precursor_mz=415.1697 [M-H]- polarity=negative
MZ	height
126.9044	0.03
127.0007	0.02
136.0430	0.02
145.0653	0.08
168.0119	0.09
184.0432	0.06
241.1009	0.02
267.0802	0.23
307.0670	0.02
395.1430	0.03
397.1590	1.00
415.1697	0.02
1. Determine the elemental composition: C22H28N2O4S
2. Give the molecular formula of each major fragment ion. 397.1590 C22H25N2O3S-; 267.0802 C12H15N2O3S-; 168.0119 C7H6NO2S-
3. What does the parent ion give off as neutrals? H2O (water) to 397.1590
4. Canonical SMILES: CCN(CC)S(=O)(=O)c1ccc(CNC(=O)C2(O)CCc3ccccc3C2)cc1
5. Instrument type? Orbitrap ID-X
6. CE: 30% (normalized)
